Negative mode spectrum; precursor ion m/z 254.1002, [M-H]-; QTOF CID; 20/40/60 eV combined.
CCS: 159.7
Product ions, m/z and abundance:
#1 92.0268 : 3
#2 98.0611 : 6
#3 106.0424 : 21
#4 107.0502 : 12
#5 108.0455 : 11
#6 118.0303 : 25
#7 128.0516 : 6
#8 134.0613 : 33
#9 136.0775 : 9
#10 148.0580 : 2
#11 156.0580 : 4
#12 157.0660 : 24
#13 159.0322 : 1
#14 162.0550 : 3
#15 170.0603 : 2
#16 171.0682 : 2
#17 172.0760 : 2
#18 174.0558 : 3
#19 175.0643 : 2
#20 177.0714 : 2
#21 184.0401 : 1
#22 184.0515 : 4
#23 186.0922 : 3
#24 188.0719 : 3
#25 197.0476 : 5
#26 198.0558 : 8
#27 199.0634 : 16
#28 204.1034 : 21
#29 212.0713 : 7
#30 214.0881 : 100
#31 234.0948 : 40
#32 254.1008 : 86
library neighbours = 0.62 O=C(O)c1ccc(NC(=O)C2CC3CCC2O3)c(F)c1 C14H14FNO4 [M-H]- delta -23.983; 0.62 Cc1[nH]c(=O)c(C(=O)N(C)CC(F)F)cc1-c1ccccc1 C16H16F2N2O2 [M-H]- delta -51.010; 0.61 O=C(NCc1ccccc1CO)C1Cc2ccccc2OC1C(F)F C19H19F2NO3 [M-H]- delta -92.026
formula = C13H15F2NO2
fragments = 234.0948 C13H13FNO2-, 214.0881 C13H12NO2-, 204.1034 C12H14NO2-, 199.0634 C12H9NO2-, 134.0613 C8H8NO-, 118.0303 C7H4NO-, 107.0502 C7H7O-, 106.0424 C7H6O-
neutral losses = FH (hydrogen fluoride) to 234.0948
rdbe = 6
groups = amide, phenol, benzene ring
smiles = CC1C(C(=O)N(C)Cc2cccc(O)c2)C1(F)F
